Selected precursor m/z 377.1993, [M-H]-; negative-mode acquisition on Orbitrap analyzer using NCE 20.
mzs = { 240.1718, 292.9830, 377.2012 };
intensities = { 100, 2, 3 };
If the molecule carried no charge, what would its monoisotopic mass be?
378.2067
Elemental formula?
C19H27FN4O3
What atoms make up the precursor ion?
C19H26FN4O3-
Rings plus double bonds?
8
Which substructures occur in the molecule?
amide; urea; benzene ring; piperidine; aryl fluoride
Q: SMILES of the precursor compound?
CC(C)C(=O)NCCNC(=O)C1CCCN(C(=O)Nc2ccccc2F)C1
